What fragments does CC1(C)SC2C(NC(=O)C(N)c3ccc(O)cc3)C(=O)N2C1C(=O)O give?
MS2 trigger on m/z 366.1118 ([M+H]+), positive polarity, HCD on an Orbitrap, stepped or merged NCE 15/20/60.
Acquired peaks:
abundant (> 30 %): [114.0009, 134.0601, 208.0430]
less abundant (5–30 %): [70.0651, 86.0057, 106.0650, 107.0491, 110.0588, 114.0371, 137.0056, 137.0710, 156.0517, 160.0428, 180.0481, 190.0502, 211.0717, 234.0225, 288.0944, 349.0854]
low abundance (≤ 5 %): [122.0601]
